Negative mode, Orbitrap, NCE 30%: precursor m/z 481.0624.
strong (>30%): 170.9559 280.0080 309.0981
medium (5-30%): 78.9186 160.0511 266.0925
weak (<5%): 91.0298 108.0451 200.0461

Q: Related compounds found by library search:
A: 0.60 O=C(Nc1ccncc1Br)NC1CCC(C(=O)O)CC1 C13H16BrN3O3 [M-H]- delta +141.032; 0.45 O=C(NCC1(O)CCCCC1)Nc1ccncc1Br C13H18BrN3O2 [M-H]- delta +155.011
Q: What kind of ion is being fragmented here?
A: [M-H]-
Q: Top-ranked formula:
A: C21H19BrN6O3
Q: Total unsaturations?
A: 15
Q: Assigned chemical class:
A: Organic acids and derivatives > Carboxylic acids and derivatives > Amino acids, peptides, and analogues
Q: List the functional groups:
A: amide, benzene ring, pyridine, piperidine, pyrrolidine, pyrazole, aryl bromide
Q: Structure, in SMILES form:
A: NC(=O)c1nn(CC(=O)N2C(C(=O)Nc3cccc(Br)n3)CC3CC32)c2ccccc12
Q: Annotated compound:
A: Complement factor D-IN-1
